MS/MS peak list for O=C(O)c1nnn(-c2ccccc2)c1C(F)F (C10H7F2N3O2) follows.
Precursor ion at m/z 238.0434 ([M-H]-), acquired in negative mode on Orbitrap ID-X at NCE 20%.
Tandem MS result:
50.0031 : 7
116.0502 : 19
126.0345 : 100
144.0451 : 10
146.0407 : 20
170.0242 : 2
194.0531 : 17 [C9H6F2N3-]
